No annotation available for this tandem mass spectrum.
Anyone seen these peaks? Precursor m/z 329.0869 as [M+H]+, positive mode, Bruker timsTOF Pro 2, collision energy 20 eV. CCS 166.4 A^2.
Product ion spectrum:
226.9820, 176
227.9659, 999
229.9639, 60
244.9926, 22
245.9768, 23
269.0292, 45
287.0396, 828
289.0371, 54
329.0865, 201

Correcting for [M+H]+, the parent compound comes out at 329.0869 - 1.0073 = 328.0796 Da.
The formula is C14H21BrN2O2 (+3.0 ppm, RDBE 5).
Which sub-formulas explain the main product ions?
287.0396 C11H16BrN2O2+, loss of propene (C3H6)
269.0292 C11H14BrN2O+, loss of C3H8O
227.9659 C8H7BrNO2+, loss of C6H15N
226.9820 C8H8BrN2O+, loss of C6H14O
Suggested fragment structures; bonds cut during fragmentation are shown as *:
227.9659 *C(=O)c1cc(Br)c(C)n(C)c1=O
Answer: C14H21BrN2O2, O=c1c(C(=O)N(C(C)C)C(C)C)cc(Br)c(C)n1C
